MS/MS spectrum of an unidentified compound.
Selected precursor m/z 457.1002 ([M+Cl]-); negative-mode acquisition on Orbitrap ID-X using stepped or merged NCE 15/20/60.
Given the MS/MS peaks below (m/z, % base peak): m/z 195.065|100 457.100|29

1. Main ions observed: 195.065 C10H11O4-
2. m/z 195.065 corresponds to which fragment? C10H11O4-
3. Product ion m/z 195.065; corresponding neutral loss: C9H11ClN2O5
4. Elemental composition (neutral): C19H22N2O9
5. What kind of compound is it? Nucleosides, nucleotides, and analogues / Pyrimidine nucleosides
6. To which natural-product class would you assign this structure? Carbohydrates; Nucleosides
7. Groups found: ester; alcohol; methoxy; benzene ring; pyrimidine
8. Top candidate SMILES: COc1cc(C)c(C(=O)OC2C(O)C(CO)OC2n2ccc(=O)[nH]c2=O)c(OC)c1
9. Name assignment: kipukasin E
10. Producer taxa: Aspergillus versicolor
